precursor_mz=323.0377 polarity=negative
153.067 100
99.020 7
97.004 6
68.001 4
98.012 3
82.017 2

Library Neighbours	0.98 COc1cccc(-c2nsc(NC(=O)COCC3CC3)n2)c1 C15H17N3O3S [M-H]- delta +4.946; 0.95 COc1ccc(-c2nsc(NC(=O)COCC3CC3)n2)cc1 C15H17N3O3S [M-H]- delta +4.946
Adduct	[M-H]-
Candidate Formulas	C13H13ClN4O2S (+0.6 ppm), C8H10F2N6O4S (-0.8 ppm), C10H14ClFN4O3S (-2.9 ppm), C12H18Cl2N2O2S (-5.0 ppm), C13H7F3N4O3 (-6.3 ppm); 108 CHNOPSFCl formulas within 10 ppm
Formula	C13H13ClN4O2S
Smiles	O=C(COCC1CC1)Nc1nc(-c2ncccc2Cl)ns1
Instrument	Bruker timsTOF Pro 2
Collision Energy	60 eV
Ccs	178.6
